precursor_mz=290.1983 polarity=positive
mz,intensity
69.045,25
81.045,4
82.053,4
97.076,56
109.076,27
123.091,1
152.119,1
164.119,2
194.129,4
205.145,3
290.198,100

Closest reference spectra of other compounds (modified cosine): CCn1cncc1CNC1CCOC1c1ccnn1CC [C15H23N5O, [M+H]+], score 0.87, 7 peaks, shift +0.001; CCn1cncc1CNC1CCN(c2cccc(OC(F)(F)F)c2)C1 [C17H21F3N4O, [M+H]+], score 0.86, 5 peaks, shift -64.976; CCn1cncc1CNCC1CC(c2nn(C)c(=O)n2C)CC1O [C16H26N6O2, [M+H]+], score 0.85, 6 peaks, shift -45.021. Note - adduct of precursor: [M+H]+. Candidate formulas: C12H24FN5O2 (-1.3 ppm), C15H23N5O (+2.6 ppm), C10H23F4N5 (+7.1 ppm); 8 CHNOPSFCl formulas within 10 ppm. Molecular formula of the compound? C15H23N5O. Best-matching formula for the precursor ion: C15H24N5O+. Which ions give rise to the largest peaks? 109.076 C6H9N2+, 97.076 C5H9N2+, 69.045 C3H5N2+. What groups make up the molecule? secondary amine, imidazole, pyrazole. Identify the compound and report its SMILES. CCn1cncc1CNC1CCOC1c1cn(C)nc1C. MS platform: Bruker timsTOF Pro 2. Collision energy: 20/40/60 eV combined. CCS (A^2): 166.7.
